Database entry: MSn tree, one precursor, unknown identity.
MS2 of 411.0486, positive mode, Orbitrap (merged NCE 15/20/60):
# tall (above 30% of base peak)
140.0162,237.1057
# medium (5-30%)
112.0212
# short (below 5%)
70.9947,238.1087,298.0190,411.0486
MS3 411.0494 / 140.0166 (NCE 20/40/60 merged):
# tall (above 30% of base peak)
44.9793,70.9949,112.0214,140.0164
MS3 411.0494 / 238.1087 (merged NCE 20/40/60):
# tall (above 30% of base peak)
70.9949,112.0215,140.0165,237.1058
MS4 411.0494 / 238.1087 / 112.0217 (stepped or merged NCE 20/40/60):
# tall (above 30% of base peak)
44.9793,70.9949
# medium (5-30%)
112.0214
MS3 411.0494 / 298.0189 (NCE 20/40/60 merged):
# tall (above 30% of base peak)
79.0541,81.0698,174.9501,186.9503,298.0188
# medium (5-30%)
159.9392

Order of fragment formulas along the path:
C16H20BrN4O2S+, minus C10H14BrN3O gives C6H6NOS+
C16H20BrN4O2S+, minus C5H7NS gives C11H13BrN3O2+
1. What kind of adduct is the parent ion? [M+H]+
2. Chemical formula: C16H19BrN4O2S
3. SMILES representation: Cc1nc(C)c(C(=O)N2CCCC(COc3ncc(Br)cn3)C2)s1
